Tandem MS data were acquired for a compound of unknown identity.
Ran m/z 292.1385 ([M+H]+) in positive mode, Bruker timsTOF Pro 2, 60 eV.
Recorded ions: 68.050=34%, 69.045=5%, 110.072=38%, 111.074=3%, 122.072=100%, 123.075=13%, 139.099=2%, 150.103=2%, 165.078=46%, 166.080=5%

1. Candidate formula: C11H16F3N5O
2. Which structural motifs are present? urea; trifluoromethyl
3. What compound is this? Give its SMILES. Cn1c(CNC(=O)NCC(F)(F)F)nnc1C1CCC1
